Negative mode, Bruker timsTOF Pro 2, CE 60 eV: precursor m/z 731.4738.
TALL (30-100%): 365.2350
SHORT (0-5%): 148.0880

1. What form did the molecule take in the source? [2M-H]-
2. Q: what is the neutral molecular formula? C22H30N4O
3. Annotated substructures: amide; tertiary amine; benzene ring; piperidine; pyrazole
4. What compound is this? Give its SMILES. CC1(C(=O)N2CCCC(c3ccn[nH]3)C2)CCN(Cc2ccccc2)CC1
